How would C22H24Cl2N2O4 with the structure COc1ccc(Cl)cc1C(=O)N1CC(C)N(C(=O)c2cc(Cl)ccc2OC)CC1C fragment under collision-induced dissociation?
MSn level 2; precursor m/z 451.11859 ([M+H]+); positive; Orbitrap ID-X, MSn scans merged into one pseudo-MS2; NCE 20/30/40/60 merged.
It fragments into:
mz | I | Annotation
----- | ----- | -----
171.99223 | 3.2 | 
169.00504 | 100.0 | C8H6ClO2+
153.98156 | 5.2 | 
139.00571 | 16.3 | 
129.01010 | 10.5 | C6H6ClO+
125.98657 | 40.9 | 
110.99957 | 5.4 | C6H4Cl+
97.99169 | 6.9 | C5H3Cl+
81.03339 | 4.2 | C5H5O+
77.03851 | 5.2 | C6H5+
75.02282 | 13.5 | C6H3+
63.02283 | 23.5 | 
